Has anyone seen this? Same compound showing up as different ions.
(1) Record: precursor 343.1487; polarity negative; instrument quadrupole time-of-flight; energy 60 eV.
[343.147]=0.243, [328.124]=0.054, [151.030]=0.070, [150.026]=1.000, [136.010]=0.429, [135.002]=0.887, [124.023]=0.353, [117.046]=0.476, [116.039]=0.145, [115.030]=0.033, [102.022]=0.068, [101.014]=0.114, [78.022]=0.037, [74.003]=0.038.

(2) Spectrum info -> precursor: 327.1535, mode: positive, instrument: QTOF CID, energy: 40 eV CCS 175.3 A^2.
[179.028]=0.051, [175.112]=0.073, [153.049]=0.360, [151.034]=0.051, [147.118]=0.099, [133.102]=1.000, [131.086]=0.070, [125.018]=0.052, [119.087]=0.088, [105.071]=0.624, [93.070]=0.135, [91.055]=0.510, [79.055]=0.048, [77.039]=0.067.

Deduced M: 344.1560 from 343.1487 as [M-H]-, 344.1568 from 327.1535 as [M+H-H2O]+.
Question: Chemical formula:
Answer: C19H24N2O2S
Question: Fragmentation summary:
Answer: from the [M-H]- precursor, 328.124 C18H20N2O2S-; 150.026 C7H6N2S-; 136.010 C6H4N2S-; 135.002 C6H3N2S-; 124.023 C6H6NS-
Question: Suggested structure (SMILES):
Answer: CCc1cc(C#N)c(NC(=O)CC23CC4CC(CC(O)(C4)C2)C3)s1
Question: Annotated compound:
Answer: N-(3-cyano-5-ethylthiophen-2-yl)-2-(3-hydroxyadamantan-1-yl)acetamide
